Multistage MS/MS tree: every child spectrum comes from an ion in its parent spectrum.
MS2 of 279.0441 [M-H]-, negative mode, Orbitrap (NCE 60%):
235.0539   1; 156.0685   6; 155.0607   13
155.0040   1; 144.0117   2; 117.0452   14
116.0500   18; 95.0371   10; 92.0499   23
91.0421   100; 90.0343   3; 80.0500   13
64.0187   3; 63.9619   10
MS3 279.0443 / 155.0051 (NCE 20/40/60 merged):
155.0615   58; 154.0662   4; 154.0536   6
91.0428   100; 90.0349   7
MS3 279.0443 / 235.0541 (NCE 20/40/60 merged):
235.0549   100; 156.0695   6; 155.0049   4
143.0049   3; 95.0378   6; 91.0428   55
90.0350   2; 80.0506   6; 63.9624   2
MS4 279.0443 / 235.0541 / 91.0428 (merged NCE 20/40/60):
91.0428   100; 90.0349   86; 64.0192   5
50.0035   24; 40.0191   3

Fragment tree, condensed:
C12H11N2O4S-, minus C6H6NO2 gives C6H5NO2S-
C12H11N2O4S-, minus CO2 gives C11H11N2O2S-, minus C5H6NO2S gives C6H5N-
formula: C12H12N2O4S
smiles: Cn1cc(S(=O)(=O)Nc2ccccc2)cc1C(=O)O
